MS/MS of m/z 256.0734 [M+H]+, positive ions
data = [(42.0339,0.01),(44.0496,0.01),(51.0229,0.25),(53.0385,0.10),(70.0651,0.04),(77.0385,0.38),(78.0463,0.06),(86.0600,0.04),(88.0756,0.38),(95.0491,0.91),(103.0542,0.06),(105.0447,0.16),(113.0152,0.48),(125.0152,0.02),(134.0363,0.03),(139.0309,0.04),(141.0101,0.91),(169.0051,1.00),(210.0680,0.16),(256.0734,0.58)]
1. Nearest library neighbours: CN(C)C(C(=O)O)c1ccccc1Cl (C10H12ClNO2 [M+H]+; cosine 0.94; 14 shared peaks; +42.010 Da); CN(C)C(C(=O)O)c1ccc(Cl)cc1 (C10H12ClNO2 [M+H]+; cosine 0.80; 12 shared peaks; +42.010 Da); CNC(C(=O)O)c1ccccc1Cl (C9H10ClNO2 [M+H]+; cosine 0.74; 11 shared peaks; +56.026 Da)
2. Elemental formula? C12H14ClNO3
3. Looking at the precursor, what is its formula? C12H15ClNO3+
4. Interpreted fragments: 210.0680 C11H13ClNO+; 169.0051 C8H6ClO2+; 141.0101 C7H6ClO+; 113.0152 C6H6Cl+; 88.0756 C4H10NO+; 77.0385 C6H5+; 53.0385 C4H5+; 51.0229 C4H3+
5. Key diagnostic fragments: 77.0385 = phenyl
6. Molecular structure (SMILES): O=C(O)C(c1ccc(Cl)cc1)N1CCOCC1
7. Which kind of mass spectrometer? Orbitrap ID-X, MSn scans merged into one pseudo-MS2
8. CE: NCE 20/30/40/60 merged
